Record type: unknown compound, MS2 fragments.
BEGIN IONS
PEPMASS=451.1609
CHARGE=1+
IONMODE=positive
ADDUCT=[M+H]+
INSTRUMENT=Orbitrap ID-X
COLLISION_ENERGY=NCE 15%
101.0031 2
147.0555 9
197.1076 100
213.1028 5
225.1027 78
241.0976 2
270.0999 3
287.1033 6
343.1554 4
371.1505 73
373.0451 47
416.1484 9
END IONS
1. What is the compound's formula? C23H22N4O6
2. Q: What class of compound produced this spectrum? Organoheterocyclic compounds > Diazanaphthalenes > Benzodiazines
3. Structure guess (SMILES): CC1(C)C(=O)N2c3ccccc3C(O)(CC(C(=O)O)n3cnc4ccccc4c3=O)C2N1O
